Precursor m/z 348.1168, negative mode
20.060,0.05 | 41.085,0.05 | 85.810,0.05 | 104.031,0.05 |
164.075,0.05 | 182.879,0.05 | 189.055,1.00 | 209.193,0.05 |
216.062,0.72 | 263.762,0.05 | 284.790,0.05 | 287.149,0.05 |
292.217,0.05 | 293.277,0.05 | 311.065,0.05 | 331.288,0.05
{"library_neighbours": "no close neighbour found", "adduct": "[M-H]-", "candidate_formulas": "C17H17F2N3O3 (+0.8 ppm), C12H15N9O4 (-1.8 ppm), C8H25ClN7O2PS (+6.9 ppm), C17H17F6N (-7.0 ppm), C16H25Cl2NO3 (+8.4 ppm); 78 CHNOPSFCl formulas within 10 ppm", "formula": "C17H17F2N3O3", "rdbe": "10", "name": "1-[3-(2,4-difluorophenyl)-1-methyl-1H-pyrazole-4-carbonyl]piperidine-4-carboxylic acid", "smiles": "Cn1cc(C(=O)N2CCC(C(=O)O)CC2)c(-c2ccc(F)cc2F)n1", "instrument": "Bruker timsTOF Pro 2", "collision_energy": "60 eV", "ccs": "190.7"}
